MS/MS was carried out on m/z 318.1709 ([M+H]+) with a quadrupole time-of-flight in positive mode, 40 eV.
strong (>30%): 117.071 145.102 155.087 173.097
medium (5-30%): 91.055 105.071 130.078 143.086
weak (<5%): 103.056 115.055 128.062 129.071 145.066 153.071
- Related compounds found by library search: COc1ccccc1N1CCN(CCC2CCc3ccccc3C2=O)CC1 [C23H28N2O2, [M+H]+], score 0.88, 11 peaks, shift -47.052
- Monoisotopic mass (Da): 317.1627
- Formula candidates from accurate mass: C18H23NO4 (+2.9 ppm), C16H20FN5O (-4.9 ppm), C13H24ClN5O2 (+5.6 ppm), C9H22F3N7S (+8.4 ppm); 25 CHNOPSFCl formulas within 10 ppm
- Formula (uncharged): C18H23NO4
- Annotated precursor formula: C18H24NO4+
- Which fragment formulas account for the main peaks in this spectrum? 173.097 C12H13O+, 155.087 C12H11+, 145.102 C11H13+, 143.086 C11H11+, 130.078 C10H10+, 117.071 C9H9+, 105.071 C8H9+, 91.055 C7H7+
- List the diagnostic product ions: 91.055 = benzyl/tropylium
- Candidate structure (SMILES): CC1(C(=O)O)CN(C(=O)c2cccc3c2CCCCC3)CCO1
